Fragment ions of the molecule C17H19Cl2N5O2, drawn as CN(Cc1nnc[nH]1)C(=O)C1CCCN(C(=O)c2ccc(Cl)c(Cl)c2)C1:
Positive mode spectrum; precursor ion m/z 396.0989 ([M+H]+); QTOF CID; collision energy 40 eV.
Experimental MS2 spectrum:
Product m/z: 70.0406; 113.0824; 144.9610; 172.9555; 256.0293; 284.0236
int: 2; 6; 4; 100; 13; 3
annotation: C2H4N3+; C4H9N4+; C6H3Cl2+; C7H3Cl2O+; C12H12Cl2NO+; C13H12Cl2NO2+
Collision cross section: 189.6
